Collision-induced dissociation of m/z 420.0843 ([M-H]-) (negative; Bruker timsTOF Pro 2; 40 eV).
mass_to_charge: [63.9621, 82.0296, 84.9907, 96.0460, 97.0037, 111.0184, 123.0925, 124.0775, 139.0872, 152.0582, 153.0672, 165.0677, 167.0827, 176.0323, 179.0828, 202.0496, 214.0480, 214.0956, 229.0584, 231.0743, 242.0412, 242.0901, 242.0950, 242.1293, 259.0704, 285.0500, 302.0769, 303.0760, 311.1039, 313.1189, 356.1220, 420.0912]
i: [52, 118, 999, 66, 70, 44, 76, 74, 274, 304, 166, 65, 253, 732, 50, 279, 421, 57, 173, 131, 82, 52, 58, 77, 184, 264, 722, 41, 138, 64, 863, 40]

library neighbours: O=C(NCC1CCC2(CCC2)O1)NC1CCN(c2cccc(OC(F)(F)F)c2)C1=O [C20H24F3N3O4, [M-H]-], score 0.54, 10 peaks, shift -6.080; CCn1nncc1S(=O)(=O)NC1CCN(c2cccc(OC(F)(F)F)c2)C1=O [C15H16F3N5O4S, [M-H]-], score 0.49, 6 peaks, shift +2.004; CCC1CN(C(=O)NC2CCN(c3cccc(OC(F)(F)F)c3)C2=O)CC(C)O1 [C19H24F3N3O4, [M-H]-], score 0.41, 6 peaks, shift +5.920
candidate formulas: C16H18F3N3O5S (-0.8 ppm), C17H19F4N3OS2 (+2.4 ppm), C11H22Cl2F5N5S (+5.4 ppm), C21H16ClN5O3 (-6.2 ppm); 225 CHNOPSFCl formulas within 10 ppm
formula: C16H18F3N3O5S
fragments: 356.1220 C16H17F3N3O3-; 259.0704 C11H10F3N2O2-; 214.0480 C10H7F3NO-; 176.0323 C7H5F3NO-; 167.0827 C8H11N2O2-; 153.0672 C7H9N2O2-; 139.0872 C7H11N2O-; 84.9907 CF3O-
smiles: O=C(NCC1CS(=O)(=O)C1)NC1CCN(c2cccc(OC(F)(F)F)c2)C1=O
